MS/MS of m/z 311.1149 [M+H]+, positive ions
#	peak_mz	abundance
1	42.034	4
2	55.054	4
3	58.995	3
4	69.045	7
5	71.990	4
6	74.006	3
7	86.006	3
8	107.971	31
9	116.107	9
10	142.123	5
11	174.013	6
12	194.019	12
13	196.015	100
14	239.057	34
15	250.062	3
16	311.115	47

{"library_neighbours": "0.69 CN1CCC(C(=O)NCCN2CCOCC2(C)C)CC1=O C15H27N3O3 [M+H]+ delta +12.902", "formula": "C11H17F3N4OS", "groups": "tertiary amine; morpholine; trifluoromethyl", "smiles": "CC1(C)CN(CCNc2nc(C(F)(F)F)ns2)CCO1", "instrument": "Orbitrap ID-X, MSn scans merged into one pseudo-MS2", "collision_energy": "merged NCE 20/30/40/60"}
